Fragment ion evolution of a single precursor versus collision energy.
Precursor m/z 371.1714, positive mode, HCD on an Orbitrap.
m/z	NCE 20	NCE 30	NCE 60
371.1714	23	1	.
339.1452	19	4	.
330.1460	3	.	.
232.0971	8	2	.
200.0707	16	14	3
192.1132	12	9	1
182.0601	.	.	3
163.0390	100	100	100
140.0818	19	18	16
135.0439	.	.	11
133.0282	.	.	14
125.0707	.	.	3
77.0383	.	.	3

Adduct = [M+H]+
Formula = C19H22N4O4
Smiles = COC(=O)c1ccccc1C(=O)N1CCC(Oc2ccc(N(C)C)nn2)C1
Name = methyl 2-(3-{[6-(dimethylamino)pyridazin-3-yl]oxy}pyrrolidine-1-carbonyl)benzoate
